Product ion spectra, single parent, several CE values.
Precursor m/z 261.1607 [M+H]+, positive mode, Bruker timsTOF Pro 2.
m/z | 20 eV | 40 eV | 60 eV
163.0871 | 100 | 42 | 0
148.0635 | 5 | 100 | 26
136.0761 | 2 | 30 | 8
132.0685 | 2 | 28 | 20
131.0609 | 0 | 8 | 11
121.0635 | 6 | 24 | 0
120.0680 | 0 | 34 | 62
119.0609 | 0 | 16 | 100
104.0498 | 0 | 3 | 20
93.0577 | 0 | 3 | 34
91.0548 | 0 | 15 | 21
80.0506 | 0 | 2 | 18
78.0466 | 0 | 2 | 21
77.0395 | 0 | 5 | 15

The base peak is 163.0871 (C9H11N2O+) when the collision energy is low and 119.0609 (C7H7N2+) when it is high.
1. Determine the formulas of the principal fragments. 163.0871 C9H11N2O+; 148.0635 C8H8N2O+; 136.0761 C8H10NO+; 132.0685 C8H8N2+; 131.0609 C8H7N2+; 121.0635 C8H9O+; 120.0680 C7H8N2+; 119.0609 C7H7N2+
2. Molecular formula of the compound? C15H20N2O2
3. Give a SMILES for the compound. o1nc(Cc2cccc(OC)c2)nc1CC(C)CC
4. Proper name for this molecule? 3-[(3-methoxyphenyl)methyl]-5-(2-methylbutyl)-1,2,4-oxadiazole
